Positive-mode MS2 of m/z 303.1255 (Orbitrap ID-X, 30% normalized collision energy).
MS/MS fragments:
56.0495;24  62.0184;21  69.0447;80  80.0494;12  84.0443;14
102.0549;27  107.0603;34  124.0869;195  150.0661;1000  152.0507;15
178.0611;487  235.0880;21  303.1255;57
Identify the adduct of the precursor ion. [M+H]+. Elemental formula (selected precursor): C15H16FN4O2+. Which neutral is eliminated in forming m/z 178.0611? C7H8FN. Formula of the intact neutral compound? C15H15FN4O2. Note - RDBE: 10. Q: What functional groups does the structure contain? imide; urea; benzene ring; pyrazole; aryl fluoride. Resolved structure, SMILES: Cc1ccc(F)c(N2C(=O)NC(C)(Cn3cccn3)C2=O)c1.
